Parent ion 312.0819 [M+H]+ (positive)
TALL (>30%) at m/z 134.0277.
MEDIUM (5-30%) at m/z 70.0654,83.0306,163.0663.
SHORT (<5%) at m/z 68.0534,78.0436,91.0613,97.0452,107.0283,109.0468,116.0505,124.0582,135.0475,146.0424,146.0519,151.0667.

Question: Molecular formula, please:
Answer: C13H14FN3O3S
Question: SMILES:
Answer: O=S1(=O)CCCN1Cc1nc(-c2ccc(C)cc2F)no1
Question: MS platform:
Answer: Bruker timsTOF Pro 2
Question: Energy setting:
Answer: 60 eV
Question: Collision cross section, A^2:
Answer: 164.7
